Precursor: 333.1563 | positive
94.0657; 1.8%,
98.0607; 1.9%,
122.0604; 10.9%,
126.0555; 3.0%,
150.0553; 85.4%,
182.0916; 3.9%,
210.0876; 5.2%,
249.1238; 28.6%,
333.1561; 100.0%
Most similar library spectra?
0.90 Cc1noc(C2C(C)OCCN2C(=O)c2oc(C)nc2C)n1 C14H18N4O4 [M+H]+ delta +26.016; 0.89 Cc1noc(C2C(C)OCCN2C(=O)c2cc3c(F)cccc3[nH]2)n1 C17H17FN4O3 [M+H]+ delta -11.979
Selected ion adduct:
[M+H]+
Neutral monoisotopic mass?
332.1485
Provide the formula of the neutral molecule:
C16H20N4O4
Connectivity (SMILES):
Cc1noc(C2C(C)OCCN2C(=O)c2oc(C3CC3)nc2C)n1
Proposed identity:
(2R,3S)-4-(2-cyclopropyl-4-methyl-1,3-oxazole-5-carbonyl)-2-methyl-3-(3-methyl-1,2,4-oxadiazol-5-yl)morpholine
Which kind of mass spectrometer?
Bruker timsTOF Pro 2
Energy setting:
20 eV
CCS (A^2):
177.8
